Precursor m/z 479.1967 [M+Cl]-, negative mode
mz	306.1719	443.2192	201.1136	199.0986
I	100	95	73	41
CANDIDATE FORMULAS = C25H28N6O2 (-0.2 ppm), C21H39ClF2O3S (-0.8 ppm), C24H38ClFO2S (+1.8 ppm), C14H30F6N6O3 (-2.4 ppm), C33H29F (+4.4 ppm); 69 CHNOPSFCl formulas within 5 ppm
FORMULA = C25H28N6O2
FRAGMENTS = 443.2192 C25H27N6O2-; 306.1719 C18H20N5-; 201.1136 C11H13N4-; 199.0986 C11H11N4-
SMILES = Cc1noc(C)c1CC(=O)N1CCCC2(C1)Nc1cccnc1N=C2NCc1ccccc1
INSTRUMENT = Orbitrap ID-X
COLLISION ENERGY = stepped or merged NCE 15/20/60
